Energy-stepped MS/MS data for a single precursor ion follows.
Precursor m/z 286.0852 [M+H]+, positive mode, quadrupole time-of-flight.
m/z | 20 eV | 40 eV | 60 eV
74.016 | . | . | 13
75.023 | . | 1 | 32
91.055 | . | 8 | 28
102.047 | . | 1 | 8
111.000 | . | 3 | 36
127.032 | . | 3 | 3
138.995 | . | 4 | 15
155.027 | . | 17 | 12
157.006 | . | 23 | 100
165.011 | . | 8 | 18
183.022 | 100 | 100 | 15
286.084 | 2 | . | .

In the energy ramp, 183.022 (C9H8ClO2+) starts as the base peak and 157.006 (C7H6ClO2+) ends as it.
Top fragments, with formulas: 183.022 C9H8ClO2+; 165.011 C9H6ClO+; 157.006 C7H6ClO2+; 155.027 C8H8ClO+; 138.995 C7H4ClO+; 111.000 C6H4Cl+; 91.055 C7H7+; 75.023 C6H3+. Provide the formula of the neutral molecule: C13H16ClNO4. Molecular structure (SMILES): CN(CCC(=O)O)Cc1cc(Cl)c2c(c1)OCCO2.
